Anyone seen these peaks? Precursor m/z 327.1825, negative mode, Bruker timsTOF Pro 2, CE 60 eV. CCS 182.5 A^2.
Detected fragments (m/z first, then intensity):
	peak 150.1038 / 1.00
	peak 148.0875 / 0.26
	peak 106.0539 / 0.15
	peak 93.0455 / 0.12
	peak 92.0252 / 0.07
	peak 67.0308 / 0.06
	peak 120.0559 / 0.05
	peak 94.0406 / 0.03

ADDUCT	[M-H]-
NEUTRAL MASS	328.1899
PRECURSOR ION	C18H23N4O2-
FRAGMENTS	150.1038 C8H12N3-, 148.0875 C8H10N3-, 106.0539 C6H6N2-, 93.0455 C5H5N2-, 92.0252 C4H2N3-
FORMULA	C18H24N4O2
RDBE	9
GROUPS	methoxy; urea; benzene ring; piperidine; imidazole
SMILES	N1(C(=O)NC(COC)c2ccccc2)CCCCC1c1ncc[nH]1
